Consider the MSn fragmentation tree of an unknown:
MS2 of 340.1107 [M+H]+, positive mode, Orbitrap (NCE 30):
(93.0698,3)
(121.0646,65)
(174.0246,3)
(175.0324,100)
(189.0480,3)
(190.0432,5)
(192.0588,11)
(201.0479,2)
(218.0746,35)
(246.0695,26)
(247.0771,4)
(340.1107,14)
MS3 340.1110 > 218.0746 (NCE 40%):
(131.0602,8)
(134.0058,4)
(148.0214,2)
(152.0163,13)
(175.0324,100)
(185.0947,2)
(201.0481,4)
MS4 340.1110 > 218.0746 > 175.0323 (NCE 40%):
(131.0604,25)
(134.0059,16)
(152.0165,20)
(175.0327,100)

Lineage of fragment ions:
C18H18N3O2S+ -(C7H6O2)-> C11H12N3S+ -(C2H5N)-> C9H7N2S+
formula	C18H17N3O2S
smiles	CC(Oc1ccccc1)C(=O)NCc1nccnc1-c1ccsc1
